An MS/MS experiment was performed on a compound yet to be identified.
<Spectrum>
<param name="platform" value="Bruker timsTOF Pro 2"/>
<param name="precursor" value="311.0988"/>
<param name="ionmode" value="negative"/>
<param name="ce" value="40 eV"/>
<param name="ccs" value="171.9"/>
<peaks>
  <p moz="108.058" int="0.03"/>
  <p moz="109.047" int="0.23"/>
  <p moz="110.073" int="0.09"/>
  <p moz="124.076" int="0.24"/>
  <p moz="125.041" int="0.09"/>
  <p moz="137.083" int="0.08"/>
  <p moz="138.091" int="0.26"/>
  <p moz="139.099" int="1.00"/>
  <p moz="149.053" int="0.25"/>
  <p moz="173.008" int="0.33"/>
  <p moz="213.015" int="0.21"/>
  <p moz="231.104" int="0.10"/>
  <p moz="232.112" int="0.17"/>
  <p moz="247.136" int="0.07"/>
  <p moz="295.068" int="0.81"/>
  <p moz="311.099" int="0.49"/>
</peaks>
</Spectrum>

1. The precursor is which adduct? [M-H]-
2. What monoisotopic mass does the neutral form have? 312.1056
3. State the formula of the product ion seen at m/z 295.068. C12H12FN4O2S-
4. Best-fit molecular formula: C13H17FN4O2S
5. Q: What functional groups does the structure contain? aniline nitrogen, sulfonamide, benzene ring, aryl fluoride
6. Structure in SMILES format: Cc1ccc(S(=O)(=O)Nc2nc(C(C)C)nn2C)cc1F
